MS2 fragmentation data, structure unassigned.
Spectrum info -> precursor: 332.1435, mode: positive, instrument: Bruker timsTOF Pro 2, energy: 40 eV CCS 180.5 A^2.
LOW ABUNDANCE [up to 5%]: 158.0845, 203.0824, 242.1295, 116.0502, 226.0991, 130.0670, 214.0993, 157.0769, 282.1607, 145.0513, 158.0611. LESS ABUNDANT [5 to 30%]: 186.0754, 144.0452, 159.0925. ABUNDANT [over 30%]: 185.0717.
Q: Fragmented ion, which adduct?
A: [M+H]+
Q: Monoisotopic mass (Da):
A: 331.1354
Q: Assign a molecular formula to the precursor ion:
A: C17H22N3O2S+
Q: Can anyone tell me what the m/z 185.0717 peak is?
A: C11H9N2O+
Q: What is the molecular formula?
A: C17H21N3O2S
Q: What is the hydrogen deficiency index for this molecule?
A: 9
Q: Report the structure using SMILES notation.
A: Cc1nn(-c2ccccc2)cc1C(=O)N1CC(C)S(=O)C(C)C1
